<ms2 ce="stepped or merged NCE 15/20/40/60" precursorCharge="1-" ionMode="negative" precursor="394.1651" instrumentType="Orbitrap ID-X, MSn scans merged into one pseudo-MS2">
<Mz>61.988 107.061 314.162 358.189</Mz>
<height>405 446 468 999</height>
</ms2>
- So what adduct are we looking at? [M+Cl]-
- Candidate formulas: C18H25N5O3 (-0.1 ppm), C11H31ClN7O2P (-2.3 ppm), C18H28ClF2N3 (+4.8 ppm); 21 CHNOPSFCl formulas within 5 ppm
- Elemental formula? C18H25N5O3
- Report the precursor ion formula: C18H25ClN5O3-
- Which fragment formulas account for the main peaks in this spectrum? 358.189 C18H24N5O3-, 314.162 C16H20N5O2-, 107.061 C6H7N2-
- Report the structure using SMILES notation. Cc1noc(C2(C)CCN(C(=O)c3n[nH]c4c3CC(C)OC4C)CC2)n1
